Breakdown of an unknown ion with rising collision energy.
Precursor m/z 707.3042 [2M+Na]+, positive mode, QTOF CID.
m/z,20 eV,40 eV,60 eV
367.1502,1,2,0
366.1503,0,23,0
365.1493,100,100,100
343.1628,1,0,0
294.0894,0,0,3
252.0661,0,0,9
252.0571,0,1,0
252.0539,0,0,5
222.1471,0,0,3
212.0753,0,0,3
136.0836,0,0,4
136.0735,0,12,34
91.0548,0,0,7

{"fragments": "136.0735 C6H11NNaO+", "formula": "C19H22N2O4", "smiles": "OC(=O)CCN(C(=O)c1ccc(OCc2ccccc2)nc1)C(C)C"}
